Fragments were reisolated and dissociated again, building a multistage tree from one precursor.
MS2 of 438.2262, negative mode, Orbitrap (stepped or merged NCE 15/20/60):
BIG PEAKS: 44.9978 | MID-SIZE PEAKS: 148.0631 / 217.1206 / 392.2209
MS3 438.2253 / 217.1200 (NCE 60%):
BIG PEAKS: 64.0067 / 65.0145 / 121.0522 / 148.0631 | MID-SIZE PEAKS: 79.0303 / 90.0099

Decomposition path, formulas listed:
C22H28N7O3-, minus C12H15NO3 gives C10H13N6-
Name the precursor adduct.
[M+HCOO]-
What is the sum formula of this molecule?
C21H27N7O
Give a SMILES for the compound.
Cc1cc(C)cc(C(C)NC(=O)N2CCN(c3ncnc4c3cnn4C)CC2)c1
Title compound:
N-[1-(3,5-dimethylphenyl)ethyl]-4-{1-methyl-1H-pyrazolo[3,4-d]pyrimidin-4-yl}piperazine-1-carboxamide
